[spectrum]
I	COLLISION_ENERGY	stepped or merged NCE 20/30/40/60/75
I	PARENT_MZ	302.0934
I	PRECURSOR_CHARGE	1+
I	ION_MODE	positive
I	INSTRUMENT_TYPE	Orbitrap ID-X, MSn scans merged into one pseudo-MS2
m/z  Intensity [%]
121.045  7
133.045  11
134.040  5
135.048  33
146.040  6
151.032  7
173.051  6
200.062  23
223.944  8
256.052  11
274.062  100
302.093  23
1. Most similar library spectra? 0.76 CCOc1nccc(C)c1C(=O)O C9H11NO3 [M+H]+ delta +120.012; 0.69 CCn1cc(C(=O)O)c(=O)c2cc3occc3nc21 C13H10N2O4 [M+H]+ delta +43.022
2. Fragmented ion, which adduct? [M+H]+
3. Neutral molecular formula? C15H12FN3O3
4. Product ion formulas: 274.062 C13H9FN3O3+; 256.052 C13H7FN3O2+; 200.062 C11H7FN3+
5. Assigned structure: CCOC(=O)c1cn2cc(-c3ccc(F)cc3)[nH]c(=O)c2n1
